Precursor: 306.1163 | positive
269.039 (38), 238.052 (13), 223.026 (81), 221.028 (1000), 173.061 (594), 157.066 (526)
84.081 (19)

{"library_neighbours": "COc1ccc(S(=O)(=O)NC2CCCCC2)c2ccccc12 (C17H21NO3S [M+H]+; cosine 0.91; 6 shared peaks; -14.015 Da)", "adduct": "[M+H]+", "neutral_mass": "305.1086", "formula": "C16H19NO3S", "smiles": "c1(OC)ccc(S(=O)(=O)NC2CCCC2)c2ccccc12", "instrument": "Bruker timsTOF Pro 2", "collision_energy": "20 eV", "ccs": "167.3"}
